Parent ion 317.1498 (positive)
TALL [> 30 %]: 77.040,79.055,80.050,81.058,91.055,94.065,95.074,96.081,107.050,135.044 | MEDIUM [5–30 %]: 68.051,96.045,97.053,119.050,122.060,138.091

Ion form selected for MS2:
[M+H]+
Formulas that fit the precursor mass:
C9H22ClFN6O3 (-0.2 ppm), C17H20N2O4 (+0.7 ppm), C10H20N8O2S (-1.5 ppm), C17H23ClF2O (+6.2 ppm), C12H26FO6P (-8.2 ppm); 48 CHNOPSFCl formulas within 10 ppm
Molecular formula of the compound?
C17H20N2O4
What's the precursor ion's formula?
C17H21N2O4+
Assign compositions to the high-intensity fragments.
135.044 C8H7O2+; 107.050 C7H7O+; 96.081 C6H10N+; 94.065 C6H8N+; 91.055 C7H7+; 81.058 C5H7N+; 80.050 C5H6N+; 77.040 C6H5+
Structure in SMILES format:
CCC(NC(=O)Cc1ccc(C(=O)O)cc1)c1c(C)noc1C
Instrument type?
Bruker timsTOF Pro 2
Collision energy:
60 eV
Collision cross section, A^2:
168.2
